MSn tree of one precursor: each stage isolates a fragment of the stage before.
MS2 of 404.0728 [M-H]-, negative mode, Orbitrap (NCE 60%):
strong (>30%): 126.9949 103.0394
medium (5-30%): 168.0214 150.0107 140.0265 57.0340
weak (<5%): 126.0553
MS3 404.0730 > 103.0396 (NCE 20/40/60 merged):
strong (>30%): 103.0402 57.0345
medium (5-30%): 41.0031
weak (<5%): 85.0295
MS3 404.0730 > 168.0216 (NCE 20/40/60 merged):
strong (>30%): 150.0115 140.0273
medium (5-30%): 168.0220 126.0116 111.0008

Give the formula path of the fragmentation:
C20H19ClNO4S- -(C12H12O3S)-> C8H7ClNO-
{"formula": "C20H20ClNO4S", "smiles": "c1cc(Cl)ccc1OC(C)(C)C(=O)NCC(O)c1ccc(-c2ccsc2)o1"}
